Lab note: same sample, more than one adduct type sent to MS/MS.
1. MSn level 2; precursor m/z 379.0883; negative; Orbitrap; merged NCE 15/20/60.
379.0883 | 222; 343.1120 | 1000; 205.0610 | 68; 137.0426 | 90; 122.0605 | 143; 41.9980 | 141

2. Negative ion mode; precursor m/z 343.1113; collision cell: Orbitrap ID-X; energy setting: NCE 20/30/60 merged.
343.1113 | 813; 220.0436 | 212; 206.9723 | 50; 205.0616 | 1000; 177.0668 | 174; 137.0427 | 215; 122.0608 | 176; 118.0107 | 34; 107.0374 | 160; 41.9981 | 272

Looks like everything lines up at 344.1189 from 379.0883 as [M+Cl]-; 344.1186 from 343.1113 as [M-H]- neutral.
1. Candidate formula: C18H20N2O3S
2. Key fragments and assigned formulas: from the [M-H]- precursor, 220.0436 C11H10NO2S-; 205.0616 C10H9N2O3-; 137.0427 C8H9S-; 122.0608 C7H8NO-; 41.9981 CNO-
3. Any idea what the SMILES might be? COc1cccc(NC(=O)CNC(=O)c2cc3c(s2)CCCC3)c1
